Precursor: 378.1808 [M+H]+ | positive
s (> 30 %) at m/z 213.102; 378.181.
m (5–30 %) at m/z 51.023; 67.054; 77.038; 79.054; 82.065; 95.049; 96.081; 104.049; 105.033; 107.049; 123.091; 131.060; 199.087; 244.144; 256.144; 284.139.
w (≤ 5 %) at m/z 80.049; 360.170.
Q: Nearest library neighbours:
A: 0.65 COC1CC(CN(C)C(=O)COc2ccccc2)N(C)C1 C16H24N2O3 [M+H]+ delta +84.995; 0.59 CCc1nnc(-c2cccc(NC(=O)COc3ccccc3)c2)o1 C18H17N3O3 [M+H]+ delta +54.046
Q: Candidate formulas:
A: C22H23N3O3 (-1.1 ppm), C15H28F4NO3P (-2.0 ppm), C17H23F4N3O2 (+2.3 ppm), C22H26ClF2N (+3.6 ppm); 33 CHNOPSFCl formulas within 5 ppm
Q: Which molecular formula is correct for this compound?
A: C22H23N3O3
Q: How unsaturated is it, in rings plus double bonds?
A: 13
Q: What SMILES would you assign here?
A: O=C(COc1ccccc1)N1CCC(Cc2nnc(-c3ccccc3)o2)CC1
Q: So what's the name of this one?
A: 2-PHENOXY-1-{4-[(5-PHENYL-1,3,4-OXADIAZOL-2-YL)METHYL]PIPERIDIN-1-YL}ETHAN-1-ONE
Q: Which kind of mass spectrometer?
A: Orbitrap ID-X, MSn scans merged into one pseudo-MS2
Q: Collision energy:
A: stepped or merged NCE 20/30/40/60
